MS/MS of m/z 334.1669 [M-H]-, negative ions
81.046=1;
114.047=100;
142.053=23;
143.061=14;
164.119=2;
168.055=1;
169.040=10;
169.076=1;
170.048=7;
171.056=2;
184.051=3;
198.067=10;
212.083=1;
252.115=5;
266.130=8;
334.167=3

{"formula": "C19H21N5O", "precursor_ion": "C19H20N5O-", "groups": "amide; benzene ring; piperidine; pyrazole", "smiles": "O=C(c1c[nH]nc1-c1ccccc1)N1CCC(Cn2cccn2)CC1", "instrument": "Bruker timsTOF Pro 2", "collision_energy": "60 eV", "ccs": "183.5"}
